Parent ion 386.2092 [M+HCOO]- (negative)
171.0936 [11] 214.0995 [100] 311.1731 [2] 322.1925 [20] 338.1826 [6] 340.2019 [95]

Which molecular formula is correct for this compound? C20H27N3O2. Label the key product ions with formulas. 340.2019 C20H26N3O2-, 322.1925 C20H24N3O-, 214.0995 C12H12N3O-, 171.0936 C11H11N2-. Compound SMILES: Cc1ccc(C(=O)NCCC2CCCCC2O)cc1-c1cnn(C)c1. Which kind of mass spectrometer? Bruker timsTOF Pro 2. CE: 40 eV. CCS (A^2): 196.8.
